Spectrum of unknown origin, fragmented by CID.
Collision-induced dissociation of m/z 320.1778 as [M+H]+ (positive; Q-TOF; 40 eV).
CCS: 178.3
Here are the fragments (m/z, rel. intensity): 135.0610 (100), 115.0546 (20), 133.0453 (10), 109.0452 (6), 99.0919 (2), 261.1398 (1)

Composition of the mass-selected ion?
C17H23FN3O2+
Determine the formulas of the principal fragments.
135.0610 C9H8F+, 133.0453 C9H6F+, 115.0546 C9H7+, 109.0452 C7H6F+
The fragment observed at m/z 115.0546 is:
C9H7+
What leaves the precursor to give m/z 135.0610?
C8H15N3O2
Neutral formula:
C17H22FN3O2
Q: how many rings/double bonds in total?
8
Which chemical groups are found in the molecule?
amide; tertiary amine; benzene ring; piperazine; aryl fluoride
SMILES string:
CNC(=O)CN1CCN(C(=O)C2(c3ccc(F)cc3)CC2)CC1
Library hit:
2-{4-[1-(4-fluorophenyl)cyclopropanecarbonyl]piperazin-1-yl}-N-methylacetamide
